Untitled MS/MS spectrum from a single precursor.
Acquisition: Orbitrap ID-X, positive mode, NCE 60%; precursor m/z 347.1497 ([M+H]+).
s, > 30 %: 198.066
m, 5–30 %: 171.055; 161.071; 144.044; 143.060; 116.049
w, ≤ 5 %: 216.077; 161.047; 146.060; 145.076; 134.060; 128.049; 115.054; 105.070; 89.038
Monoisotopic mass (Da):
346.1430
Interpreted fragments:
198.066 C11H8N3O+; 171.055 C10H7N2O+; 146.060 C9H8NO+; 143.060 C9H7N2+; 128.049 C9H6N+; 116.049 C8H6N+; 105.070 C8H9+
Product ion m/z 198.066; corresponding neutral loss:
C9H11NO
Molecular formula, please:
C20H18N4O2
Which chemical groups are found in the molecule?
amide, benzene ring, indole
In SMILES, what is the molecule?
c1ccccc1CCNC(=O)Cn1c(-c2nnco2)cc2ccccc21
